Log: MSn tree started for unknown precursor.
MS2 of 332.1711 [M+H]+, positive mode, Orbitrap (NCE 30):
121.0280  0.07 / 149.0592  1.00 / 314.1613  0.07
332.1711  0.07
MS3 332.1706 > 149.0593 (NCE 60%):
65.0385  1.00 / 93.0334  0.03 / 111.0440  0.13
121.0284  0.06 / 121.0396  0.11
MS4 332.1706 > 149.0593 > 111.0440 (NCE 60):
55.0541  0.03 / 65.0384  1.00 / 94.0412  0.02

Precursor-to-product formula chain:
C16H22N5O3+ -(C7H13N5O)-> C9H9O2+ -(C3H2)-> C6H7O2+
FORMULA: C16H21N5O3
SMILES: CCOc1ccc(C(=O)NCc2nc(OC)nc(N(C)C)n2)cc1
